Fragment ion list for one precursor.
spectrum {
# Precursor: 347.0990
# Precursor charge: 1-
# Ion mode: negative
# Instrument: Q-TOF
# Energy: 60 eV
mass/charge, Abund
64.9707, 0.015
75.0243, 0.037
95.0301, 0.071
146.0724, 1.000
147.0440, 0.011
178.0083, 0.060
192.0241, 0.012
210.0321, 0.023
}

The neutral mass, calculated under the [M-H]- assumption, is 347.0990 + 1.0073 = 348.1063 Da.
Formula: C16H17FN4O2S, +1.9 ppm, RDBE 10 (one of 100 candidates at 10 ppm).
Explained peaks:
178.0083 C7H4N3OS-, loss of C9H12FNO
146.0724 C8H8N3-, loss of C8H8FNO2S
95.0301 C6H4F-, loss of C10H12N4O2S
75.0243 C6H3-, loss of C10H13FN4O2S
Candidate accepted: Cc1nn(C)c2ncc(S(=O)(=O)NC(C)c3cccc(F)c3)cc12, C16H17FN4O2S.
